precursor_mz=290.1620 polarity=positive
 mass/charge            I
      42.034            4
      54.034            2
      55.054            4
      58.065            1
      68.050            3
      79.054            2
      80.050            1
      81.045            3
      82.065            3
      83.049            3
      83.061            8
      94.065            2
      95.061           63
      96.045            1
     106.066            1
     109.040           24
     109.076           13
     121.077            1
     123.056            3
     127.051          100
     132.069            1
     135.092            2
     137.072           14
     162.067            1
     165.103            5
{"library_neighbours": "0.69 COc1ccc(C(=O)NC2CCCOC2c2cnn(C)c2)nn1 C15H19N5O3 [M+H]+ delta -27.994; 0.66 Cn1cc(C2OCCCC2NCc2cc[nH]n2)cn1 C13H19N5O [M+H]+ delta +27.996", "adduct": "[M+H]+", "candidate_formulas": "C9H22F3N5S (-0.3 ppm), C12H24N3O3P (-2.8 ppm), C14H19N5O2 (+2.9 ppm), C13H24ClN3O2 (-3.4 ppm), C8H21F2N5O4 (-5.0 ppm); 7 CHNOPSFCl formulas within 5 ppm", "formula": "C14H19N5O2", "fragments": "165.103 C9H13N2O+; 137.072 C7H9N2O+; 109.076 C6H9N2+; 109.040 C5H5N2O+; 95.061 C5H7N2+; 83.061 C4H7N2+; 55.054 C4H7+; 42.034 C2H4N+", "rdbe": "8", "smiles": "Cn1cnc(C(=O)NCC2(c3cnn(C)c3)CCCO2)c1", "instrument": "Orbitrap ID-X", "collision_energy": "NCE 60%"}
